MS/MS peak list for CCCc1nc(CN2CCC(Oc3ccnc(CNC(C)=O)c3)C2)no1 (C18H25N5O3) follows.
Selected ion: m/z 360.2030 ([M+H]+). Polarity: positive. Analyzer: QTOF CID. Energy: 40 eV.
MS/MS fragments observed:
80.049=3 82.065=100 107.061=5 108.045=6 124.087=20 125.071=17 149.071=7 167.081=6 194.129=31
Ion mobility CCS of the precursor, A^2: 186.6
